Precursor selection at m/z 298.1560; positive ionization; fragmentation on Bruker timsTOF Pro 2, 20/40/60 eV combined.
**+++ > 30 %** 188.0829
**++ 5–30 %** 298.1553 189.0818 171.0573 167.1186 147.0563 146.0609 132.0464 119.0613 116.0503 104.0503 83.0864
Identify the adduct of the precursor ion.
[M+H]+
Neutral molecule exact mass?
297.1477
Give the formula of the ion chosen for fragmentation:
C17H20N3O2+
Assigned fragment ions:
188.0829 C10H10N3O+; 167.1186 C9H15N2O+; 147.0563 C8H7N2O+; 146.0609 C9H8NO+; 132.0464 C8H6NO+; 119.0613 C7H7N2+; 104.0503 C7H6N+; 83.0864 C6H11+
Write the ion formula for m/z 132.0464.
C8H6NO+
What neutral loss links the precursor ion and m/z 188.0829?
C7H10O
Which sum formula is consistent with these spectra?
C17H19N3O2
Unsaturation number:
10
What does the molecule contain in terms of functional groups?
benzene ring; indole
Report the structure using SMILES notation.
c1cc2cc(OCc3noc(C4CCCCC4)n3)ccc2[nH]1
